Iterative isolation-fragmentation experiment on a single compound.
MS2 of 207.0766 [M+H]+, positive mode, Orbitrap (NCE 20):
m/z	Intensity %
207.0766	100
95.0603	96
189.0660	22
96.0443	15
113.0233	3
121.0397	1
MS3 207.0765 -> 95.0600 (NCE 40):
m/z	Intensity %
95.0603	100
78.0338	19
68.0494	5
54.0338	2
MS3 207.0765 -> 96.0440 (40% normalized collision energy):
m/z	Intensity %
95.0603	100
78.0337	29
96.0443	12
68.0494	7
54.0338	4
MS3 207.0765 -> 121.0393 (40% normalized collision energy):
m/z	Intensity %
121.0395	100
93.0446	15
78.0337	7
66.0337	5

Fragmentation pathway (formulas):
C10H11N2O3+ -(C5H4O3)-> C5H7N2+
C10H11N2O3+ -(C5H5NO2)-> C5H6NO+
C10H11N2O3+ -(C4H6O2)-> C6H5N2O+
Anyone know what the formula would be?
C10H10N2O3
Report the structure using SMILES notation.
O=C(O)C1CC1C(=O)Nc1ccncc1
